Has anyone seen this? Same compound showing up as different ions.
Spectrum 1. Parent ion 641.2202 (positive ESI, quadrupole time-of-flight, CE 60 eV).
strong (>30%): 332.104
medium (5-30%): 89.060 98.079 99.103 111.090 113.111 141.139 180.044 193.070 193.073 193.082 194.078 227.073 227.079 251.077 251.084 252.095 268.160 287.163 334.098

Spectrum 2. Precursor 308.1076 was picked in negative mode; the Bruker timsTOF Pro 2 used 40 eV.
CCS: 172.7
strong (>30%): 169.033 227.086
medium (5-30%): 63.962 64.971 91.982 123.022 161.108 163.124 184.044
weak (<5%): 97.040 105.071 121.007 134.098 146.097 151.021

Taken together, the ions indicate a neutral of 309.1155 from 641.2202 as [2M+Na]+; 309.1149 from 308.1076 as [M-H]-.
Q: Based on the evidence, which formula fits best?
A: C14H19N3O3S
Q: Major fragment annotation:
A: from the [2M+Na]+ precursor, 332.104 C14H19N3NaO3S+, 180.044 C4H10N3O3S+
Q: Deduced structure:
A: C#CCNC(=O)NCCNS(=O)(=O)c1cc(C)ccc1C
Q: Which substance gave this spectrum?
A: 1-[2-(2,5-dimethylbenzenesulfonamido)ethyl]-3-(prop-2-yn-1-yl)urea
